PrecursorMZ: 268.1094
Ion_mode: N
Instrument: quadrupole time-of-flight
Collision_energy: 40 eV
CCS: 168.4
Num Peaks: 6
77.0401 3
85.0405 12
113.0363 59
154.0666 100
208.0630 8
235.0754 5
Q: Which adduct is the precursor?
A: [M-H]-
Q: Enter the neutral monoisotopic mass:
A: 269.1164
Q: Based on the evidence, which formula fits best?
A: C15H15N3O2
Q: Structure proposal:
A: NC(=O)C(C)NC(=O)c1cncc(-c2ccccc2)c1
